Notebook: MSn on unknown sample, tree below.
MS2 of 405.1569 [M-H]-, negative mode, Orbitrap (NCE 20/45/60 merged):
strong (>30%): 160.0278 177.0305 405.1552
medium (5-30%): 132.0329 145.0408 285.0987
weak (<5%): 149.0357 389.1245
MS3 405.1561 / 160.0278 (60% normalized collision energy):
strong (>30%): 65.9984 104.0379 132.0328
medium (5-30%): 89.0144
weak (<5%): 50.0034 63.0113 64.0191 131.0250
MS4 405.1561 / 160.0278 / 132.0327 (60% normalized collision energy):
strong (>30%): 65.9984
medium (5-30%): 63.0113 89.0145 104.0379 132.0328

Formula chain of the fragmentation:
C22H21N4O4-, minus C14H17N2O2 gives C8H4N2O2-, minus CO gives C7H4N2O-
Formula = C22H22N4O4
Smiles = COc1ccnc2[nH]cc(C(=O)C(=O)N3CCN(C(=O)c4ccccc4)CC3C)c12
